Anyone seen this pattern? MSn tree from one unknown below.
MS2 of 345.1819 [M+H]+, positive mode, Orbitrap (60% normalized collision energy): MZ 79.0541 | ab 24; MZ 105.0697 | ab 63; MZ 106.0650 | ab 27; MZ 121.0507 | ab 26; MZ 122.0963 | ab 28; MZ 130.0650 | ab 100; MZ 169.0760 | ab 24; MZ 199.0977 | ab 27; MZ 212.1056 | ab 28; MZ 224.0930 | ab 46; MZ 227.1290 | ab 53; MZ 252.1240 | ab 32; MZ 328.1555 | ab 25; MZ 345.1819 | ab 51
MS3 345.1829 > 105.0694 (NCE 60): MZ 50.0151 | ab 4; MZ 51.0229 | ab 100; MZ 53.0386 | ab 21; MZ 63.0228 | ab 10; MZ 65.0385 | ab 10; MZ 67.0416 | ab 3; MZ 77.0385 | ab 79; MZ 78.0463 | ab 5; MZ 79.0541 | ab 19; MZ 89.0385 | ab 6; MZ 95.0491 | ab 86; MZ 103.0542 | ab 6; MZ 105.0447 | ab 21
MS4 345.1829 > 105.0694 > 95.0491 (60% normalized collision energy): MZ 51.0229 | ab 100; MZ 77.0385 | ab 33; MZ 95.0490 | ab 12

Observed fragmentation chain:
C20H21N6+ -(C12H12N6)-> C8H9+
- What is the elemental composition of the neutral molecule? C20H20N6
- Structure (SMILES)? Cc1ccc(Nc2nc(Nc3ccccc3)nc3c2cnn3C)c(C)c1
